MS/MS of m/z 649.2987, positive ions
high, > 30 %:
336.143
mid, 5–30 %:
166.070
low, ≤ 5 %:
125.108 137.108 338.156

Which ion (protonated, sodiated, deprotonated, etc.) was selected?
[2M+Na]+
Monoisotopic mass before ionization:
313.1539
Deduce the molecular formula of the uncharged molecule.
C16H19N5O2
Propose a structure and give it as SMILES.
Cc1cnn(CCNCc2nnc(-c3ccc(OC)cc3)o2)c1
Name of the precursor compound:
{[5-(4-methoxyphenyl)-1,3,4-oxadiazol-2-yl]methyl}[2-(4-methyl-1H-pyrazol-1-yl)ethyl]amine
Instrument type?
Bruker timsTOF Pro 2
Collision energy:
20/40/60 eV combined
Collision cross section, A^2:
255.2
